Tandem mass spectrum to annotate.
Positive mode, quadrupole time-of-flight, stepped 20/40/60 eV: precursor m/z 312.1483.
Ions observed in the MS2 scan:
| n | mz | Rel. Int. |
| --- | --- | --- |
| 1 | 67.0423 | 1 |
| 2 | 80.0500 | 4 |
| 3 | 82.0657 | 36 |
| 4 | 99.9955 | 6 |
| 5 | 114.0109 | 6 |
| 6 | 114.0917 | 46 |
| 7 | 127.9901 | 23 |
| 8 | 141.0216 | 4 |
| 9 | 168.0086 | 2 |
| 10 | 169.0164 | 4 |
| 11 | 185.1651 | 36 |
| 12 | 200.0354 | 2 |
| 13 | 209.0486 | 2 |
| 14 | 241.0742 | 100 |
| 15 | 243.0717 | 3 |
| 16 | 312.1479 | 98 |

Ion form [M+H]+; neutral M computed as 312.1483 - 1.0073 = 311.1410.
Mass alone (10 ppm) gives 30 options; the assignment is C15H22ClN3O2, error +3.1 ppm, RDBE 6.
Main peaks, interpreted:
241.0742 C11H14ClN2O2+, loss of pyrrolidine (C4H9N)
185.1651 C10H21N2O+, loss of C5H2ClNO
127.9901 C5H3ClNO+, loss of C10H20N2O
114.0917 C6H12NO+, loss of C9H11ClN2O
82.0657 C5H8N+, loss of C10H15ClN2O2
Annotated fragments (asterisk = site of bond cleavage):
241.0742 *CC1CC(OC)CN1C(=O)c1cc(Cl)c[nH]1
185.1651 *N1CC(OC)CC1CN1CCCC1
127.9901 *C(=O)c1cc(Cl)c[nH]1
114.0917 *CC1CC(OC)CN1*
In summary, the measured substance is COC1CC(CN2CCCC2)N(C(=O)c2cc(Cl)c[nH]2)C1, of composition C15H22ClN3O2.
